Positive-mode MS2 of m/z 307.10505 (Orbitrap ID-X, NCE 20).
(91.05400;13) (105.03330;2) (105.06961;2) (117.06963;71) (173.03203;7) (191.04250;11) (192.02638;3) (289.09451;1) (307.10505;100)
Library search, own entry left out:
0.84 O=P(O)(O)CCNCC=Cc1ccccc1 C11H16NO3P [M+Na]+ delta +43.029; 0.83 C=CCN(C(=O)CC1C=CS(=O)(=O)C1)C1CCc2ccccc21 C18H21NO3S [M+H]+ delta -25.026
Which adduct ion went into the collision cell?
[M+H]+
Which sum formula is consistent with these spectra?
C16H13F3N2O
Note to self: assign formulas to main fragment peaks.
192.02638 C10H4F2NO+, 191.04250 C7H6F3N2O+, 173.03203 C7H4F3N2+, 117.06963 C9H9+, 91.05400 C7H7+
Sum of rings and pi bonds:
10
Write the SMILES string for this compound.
c1ccccc1CC1COC(c2ccc(C(F)(F)F)cn2)=N1
